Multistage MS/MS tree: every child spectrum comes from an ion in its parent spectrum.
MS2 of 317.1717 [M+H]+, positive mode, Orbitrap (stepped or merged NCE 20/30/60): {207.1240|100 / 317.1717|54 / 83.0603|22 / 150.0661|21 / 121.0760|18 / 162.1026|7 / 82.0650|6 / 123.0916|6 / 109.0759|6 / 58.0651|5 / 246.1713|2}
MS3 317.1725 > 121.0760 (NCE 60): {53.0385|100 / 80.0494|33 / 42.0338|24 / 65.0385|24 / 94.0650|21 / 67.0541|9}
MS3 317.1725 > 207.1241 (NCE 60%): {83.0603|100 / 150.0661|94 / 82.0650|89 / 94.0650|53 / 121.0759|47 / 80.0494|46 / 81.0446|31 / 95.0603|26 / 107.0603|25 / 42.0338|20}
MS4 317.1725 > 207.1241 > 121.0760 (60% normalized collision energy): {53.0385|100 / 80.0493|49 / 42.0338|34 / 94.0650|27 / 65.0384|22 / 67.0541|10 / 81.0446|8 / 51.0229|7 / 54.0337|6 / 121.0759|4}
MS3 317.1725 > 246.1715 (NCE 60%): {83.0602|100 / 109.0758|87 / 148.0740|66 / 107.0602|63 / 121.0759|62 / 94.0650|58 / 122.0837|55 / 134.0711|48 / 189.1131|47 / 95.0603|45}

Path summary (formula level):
C15H21N6O2+ -(C8H12N4O2)-> C7H9N2+
C15H21N6O2+ -(C5H6N2O)-> C10H15N4O+ -(C3H6N2O)-> C7H9N2+
C15H21N6O2+ -(C2HNO2)-> C13H20N5+
Q: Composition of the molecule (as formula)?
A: C15H20N6O2
Q: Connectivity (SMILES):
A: CN1CC(NC(=O)c2nc(C3CC3)no2)C(c2cncn2C)C1
